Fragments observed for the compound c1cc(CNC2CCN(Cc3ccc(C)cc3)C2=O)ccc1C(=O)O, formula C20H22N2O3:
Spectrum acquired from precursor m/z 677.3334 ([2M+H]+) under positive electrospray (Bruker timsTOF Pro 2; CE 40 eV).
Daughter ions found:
105.071 139 "C8H9+", 134.097 117 "C9H12N+", 135.044 72 "C8H7O2+", 178.088 123 "C10H12NO2+", 195.118 24, 221.096 22, 303.149 43 "C20H19N2O+", 321.159 99 "C20H21N2O2+", 339.171 1000 "C20H23N2O3+"
